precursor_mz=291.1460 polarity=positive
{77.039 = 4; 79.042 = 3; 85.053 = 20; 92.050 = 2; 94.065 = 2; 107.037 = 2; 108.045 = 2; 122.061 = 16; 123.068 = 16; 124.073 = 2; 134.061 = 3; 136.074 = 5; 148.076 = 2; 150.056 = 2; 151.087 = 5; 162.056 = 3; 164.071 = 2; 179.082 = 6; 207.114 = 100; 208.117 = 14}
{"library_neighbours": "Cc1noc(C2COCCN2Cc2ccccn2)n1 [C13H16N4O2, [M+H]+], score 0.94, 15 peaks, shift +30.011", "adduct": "[M+H]+", "formula": "C14H18N4O3", "fragments": "207.114 C11H15N2O2+; 179.082 C9H11N2O2+; 122.061 C7H8NO+", "rdbe": "8", "smiles": "C1CN(Cc2cccc(OC)n2)C(c2nc(C)no2)CO1", "instrument": "Bruker timsTOF Pro 2", "collision_energy": "20/40/60 eV combined", "ccs": "162.4"}
